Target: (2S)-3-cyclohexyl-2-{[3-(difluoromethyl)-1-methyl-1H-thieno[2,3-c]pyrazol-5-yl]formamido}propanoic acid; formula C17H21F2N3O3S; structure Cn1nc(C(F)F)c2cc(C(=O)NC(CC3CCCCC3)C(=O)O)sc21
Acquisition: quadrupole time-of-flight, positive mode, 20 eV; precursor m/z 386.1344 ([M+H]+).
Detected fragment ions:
215.009 100 C8H5F2N2OS+
340.130 30 C16H20F2N3OS+
126.128 29 C8H16N+
386.135 8 C17H22F2N3O3S+
217.005 5
368.125 3 C17H20F2N3O2S+
342.127 2
Collision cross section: 191.0
